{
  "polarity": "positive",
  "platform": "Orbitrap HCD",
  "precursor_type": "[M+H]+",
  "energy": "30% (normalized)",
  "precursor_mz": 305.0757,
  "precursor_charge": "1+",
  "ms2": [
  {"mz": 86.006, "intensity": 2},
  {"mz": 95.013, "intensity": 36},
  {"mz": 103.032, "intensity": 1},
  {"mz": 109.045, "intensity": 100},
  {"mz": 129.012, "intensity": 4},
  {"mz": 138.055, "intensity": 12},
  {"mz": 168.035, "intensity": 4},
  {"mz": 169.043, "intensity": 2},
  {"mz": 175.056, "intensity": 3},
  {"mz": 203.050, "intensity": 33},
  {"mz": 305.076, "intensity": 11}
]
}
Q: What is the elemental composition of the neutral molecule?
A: C15H13FN2O2S
Q: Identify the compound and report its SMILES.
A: O=C(c1ccco1)N1CCN=C1SCc1cccc(F)c1
